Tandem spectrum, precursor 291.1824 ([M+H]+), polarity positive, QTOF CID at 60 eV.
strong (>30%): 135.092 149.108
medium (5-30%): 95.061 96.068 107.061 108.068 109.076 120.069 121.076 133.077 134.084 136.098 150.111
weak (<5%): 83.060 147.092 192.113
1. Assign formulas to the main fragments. 149.108 C9H13N2+, 135.092 C8H11N2+, 134.084 C8H10N2+, 133.077 C8H9N2+, 95.061 C5H7N2+
2. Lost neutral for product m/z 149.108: C6H10N2O2
3. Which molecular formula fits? C15H22N4O2
4. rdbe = 7
5. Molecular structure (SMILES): Cc1cn2c(n1)C(CN1C(=O)CN(C(C)C)C1=O)CCC2
